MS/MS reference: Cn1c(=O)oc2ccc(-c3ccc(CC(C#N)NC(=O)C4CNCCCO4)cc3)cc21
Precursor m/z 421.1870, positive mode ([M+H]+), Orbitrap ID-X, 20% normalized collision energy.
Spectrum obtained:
above 30% of base peak: 44.049 [C2H6N+]	100.075 [C5H10NO+]	421.187 [C23H25N4O4+]
5-30%: 58.065 [C3H8N+]	88.075 [C4H10NO+]	128.070 [C6H10NO2+]
below 5%: 70.065 [C4H8N+]	116.070 [C5H10NO2+]	267.113 [C16H15N2O2+]	334.119 [C19H16N3O3+]
